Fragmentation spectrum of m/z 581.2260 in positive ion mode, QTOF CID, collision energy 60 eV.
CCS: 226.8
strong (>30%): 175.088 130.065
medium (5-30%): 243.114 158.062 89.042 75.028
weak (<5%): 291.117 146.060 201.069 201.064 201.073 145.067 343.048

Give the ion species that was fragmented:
[2M+H]+
What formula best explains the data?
C15H18N2O2S
What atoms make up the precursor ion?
C30H37N4O4S2+
Compound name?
3-(methylsulfanyl)-N-[(2-oxo-1,2-dihydroquinolin-4-yl)methyl]butanamide
Structural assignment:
CSC(C)CC(=O)NCc1cc(=O)[nH]c2ccccc12
